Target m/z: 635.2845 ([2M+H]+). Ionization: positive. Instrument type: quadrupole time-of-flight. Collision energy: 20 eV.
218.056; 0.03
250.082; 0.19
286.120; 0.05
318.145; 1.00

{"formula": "C16H19N3O4", "fragments": "318.145 C16H20N3O4+; 286.120 C15H16N3O3+; 250.082 C11H12N3O4+", "smiles": "C1(OCC(=O)Nc2ccc3[nH]nc(C(=O)OC)c3c2)CCCC1", "name": "methyl 5-[2-(cyclopentyloxy)acetamido]-1H-indazole-3-carboxylate"}
